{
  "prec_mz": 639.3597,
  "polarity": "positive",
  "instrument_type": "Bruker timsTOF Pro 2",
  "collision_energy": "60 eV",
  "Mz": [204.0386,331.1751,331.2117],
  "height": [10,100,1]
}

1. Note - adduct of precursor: [2M+Na]+
2. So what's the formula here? C15H24N4O3
3. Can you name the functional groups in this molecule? ester; methoxy; urea; piperidine; pyrazole
4. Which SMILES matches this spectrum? COC(=O)c1cc(NC(=O)N2CCC(C(C)C)CC2)nn1C
5. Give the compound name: methyl 1-methyl-3-{[4-(propan-2-yl)piperidine-1-carbonyl]amino}-1H-pyrazole-5-carboxylate
